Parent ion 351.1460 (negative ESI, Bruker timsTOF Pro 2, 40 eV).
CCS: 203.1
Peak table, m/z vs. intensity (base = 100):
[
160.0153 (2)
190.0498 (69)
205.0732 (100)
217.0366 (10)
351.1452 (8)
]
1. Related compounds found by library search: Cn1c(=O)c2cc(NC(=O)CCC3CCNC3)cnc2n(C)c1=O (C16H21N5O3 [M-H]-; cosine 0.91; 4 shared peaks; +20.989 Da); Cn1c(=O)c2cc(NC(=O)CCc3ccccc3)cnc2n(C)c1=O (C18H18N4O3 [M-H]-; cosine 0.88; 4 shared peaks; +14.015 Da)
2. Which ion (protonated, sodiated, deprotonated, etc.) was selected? [M-H]-
3. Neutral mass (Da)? 352.1535
4. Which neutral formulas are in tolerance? C19H20N4O3 (-0.7 ppm), C16H29FO3S2 (-2.7 ppm), C12H17FN10O2 (+3.6 ppm), C17H19F3N4O (+6.2 ppm); 59 CHNOPSFCl formulas within 10 ppm
5. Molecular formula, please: C19H20N4O3
6. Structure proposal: Cn1c(=O)c2cc(NC(=O)CCCc3ccccc3)cnc2n(C)c1=O
